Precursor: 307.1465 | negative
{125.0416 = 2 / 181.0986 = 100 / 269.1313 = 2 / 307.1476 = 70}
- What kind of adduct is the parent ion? [M-H]-
- Which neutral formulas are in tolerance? C16H21FN2O3 (+0.5 ppm), C11H25ClN6S (-3.9 ppm), C9H18F2N8O2 (+5.5 ppm), C14H18F2N6 (-7.5 ppm), C16H21F5 (-8.3 ppm); 26 CHNOPSFCl formulas within 10 ppm
- what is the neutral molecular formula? C16H21FN2O3
- Label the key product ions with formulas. 181.0986 C9H13N2O2-
- Structure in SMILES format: COc1ccc(C(=O)NC2CCCCCC2C(N)=O)c(F)c1
- Which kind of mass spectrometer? Bruker timsTOF Pro 2
- Energy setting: 20 eV
- Collision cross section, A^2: 175.6
